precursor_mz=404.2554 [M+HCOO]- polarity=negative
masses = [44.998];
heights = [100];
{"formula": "C21H33N3O2", "smiles": "CC(C)N1CCN(c2ccc(C(=O)NCC3CCCCC3O)cc2)CC1", "instrument": "Orbitrap ID-X", "collision_energy": "NCE 15%"}
